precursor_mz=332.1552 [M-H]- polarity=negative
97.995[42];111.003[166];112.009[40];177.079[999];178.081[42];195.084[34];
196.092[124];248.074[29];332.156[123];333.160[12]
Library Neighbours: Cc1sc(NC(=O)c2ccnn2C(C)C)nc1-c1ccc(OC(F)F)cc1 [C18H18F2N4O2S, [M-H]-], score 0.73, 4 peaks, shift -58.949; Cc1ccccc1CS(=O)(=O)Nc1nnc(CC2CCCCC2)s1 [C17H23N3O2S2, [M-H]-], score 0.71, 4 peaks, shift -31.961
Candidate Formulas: C16H23N5OS (+0.4 ppm), C14H25FN3O3P (+2.2 ppm), C10H25F2N5O3S (-6.4 ppm), C8H19F4N9O (-7.2 ppm); 33 CHNOPSFCl formulas within 10 ppm
Formula: C16H23N5OS
Fragments: 196.092 C9H14N3S-; 111.003 C4H3N2S-; 97.995 C3H2N2S-
Smiles: c1(NC(=O)CCc2cnn(C)c2)nc(CN2CCCCC2)cs1
Instrument: Bruker timsTOF Pro 2
Collision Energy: 40 eV
Ccs: 187.8
